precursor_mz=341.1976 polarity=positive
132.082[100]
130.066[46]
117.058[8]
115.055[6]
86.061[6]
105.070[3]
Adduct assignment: [M+H]+. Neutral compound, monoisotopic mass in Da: 340.1899. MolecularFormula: C19H24N4O2. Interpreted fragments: 132.082 C9H10N+, 130.066 C9H8N+, 117.058 C8H7N+. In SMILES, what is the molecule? CC(=O)N1Cc2ccccc2CC1C(=O)NCCCn1ccnc1C. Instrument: Bruker timsTOF Pro 2. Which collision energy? 60 eV. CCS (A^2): 177.4.
